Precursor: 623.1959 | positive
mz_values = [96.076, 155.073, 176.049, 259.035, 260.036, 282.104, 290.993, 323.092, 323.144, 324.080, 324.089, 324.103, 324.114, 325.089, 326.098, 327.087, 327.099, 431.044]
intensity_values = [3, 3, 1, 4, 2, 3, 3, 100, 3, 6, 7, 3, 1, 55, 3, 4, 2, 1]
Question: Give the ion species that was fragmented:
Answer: [2M+Na]+
Question: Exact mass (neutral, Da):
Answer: 300.1029
Question: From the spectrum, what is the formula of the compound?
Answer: C17H17ClN2O
Question: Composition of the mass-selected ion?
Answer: C34H34Cl2N4NaO2+
Question: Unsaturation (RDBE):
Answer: 10
Question: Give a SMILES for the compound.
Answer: C(#C)C1CCCN(C(=O)Cc2c[nH]c3cccc(Cl)c23)C1
Question: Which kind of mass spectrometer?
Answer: Bruker timsTOF Pro 2
Question: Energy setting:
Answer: 60 eV
Question: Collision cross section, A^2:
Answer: 232.0
